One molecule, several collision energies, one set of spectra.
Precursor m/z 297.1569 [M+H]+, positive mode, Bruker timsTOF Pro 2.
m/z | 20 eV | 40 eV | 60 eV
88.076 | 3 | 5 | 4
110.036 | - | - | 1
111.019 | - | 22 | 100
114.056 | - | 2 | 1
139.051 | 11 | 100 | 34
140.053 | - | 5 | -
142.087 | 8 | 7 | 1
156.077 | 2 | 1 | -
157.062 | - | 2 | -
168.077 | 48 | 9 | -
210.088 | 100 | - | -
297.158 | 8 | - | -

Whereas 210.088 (C9H12N3O3+) is the most intense fragment under gentle conditions, 111.019 (C4H3N2O2+) prevails under harsh ones.
- Fragmentation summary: 210.088 C9H12N3O3+, 168.077 C7H10N3O2+, 139.051 C6H7N2O2+, 111.019 C4H3N2O2+
- Candidate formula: C13H20N4O4
- SMILES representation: CCOc1cc(C(=O)NCCC(=O)N2CCOCC2)n[nH]1
